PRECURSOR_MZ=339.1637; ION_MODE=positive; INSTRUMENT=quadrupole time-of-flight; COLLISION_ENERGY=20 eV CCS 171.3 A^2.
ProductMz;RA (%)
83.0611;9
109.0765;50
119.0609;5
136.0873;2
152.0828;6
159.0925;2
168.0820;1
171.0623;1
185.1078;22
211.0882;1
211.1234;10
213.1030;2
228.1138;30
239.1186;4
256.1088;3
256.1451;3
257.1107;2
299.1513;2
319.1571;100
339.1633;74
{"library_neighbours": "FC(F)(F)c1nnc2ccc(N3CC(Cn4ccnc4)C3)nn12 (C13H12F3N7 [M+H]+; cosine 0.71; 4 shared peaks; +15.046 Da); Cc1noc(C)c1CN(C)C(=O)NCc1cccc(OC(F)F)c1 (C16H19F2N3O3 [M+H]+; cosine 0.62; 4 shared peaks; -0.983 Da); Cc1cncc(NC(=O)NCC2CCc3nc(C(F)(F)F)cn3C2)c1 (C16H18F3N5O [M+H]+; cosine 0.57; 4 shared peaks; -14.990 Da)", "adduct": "[M+H]+", "candidate_formulas": "C16H20F2N4O2 (+2.9 ppm), C10H23ClN8O3 (-5.1 ppm), C11H21ClF2N8 (+5.5 ppm); 43 CHNOPSFCl formulas within 10 ppm", "formula": "C16H20F2N4O2", "neutral_losses": "FH (hydrogen fluoride) to 319.1571", "rdbe": "8", "groups": "urea, benzene ring, pyrazole", "smiles": "CC(NC(=O)NC(C)c1cnn(C)c1)c1cccc(OC(F)F)c1", "name": "1-{1-[3-(difluoromethoxy)phenyl]ethyl}-3-[1-(1-methyl-1H-pyrazol-4-yl)ethyl]urea"}
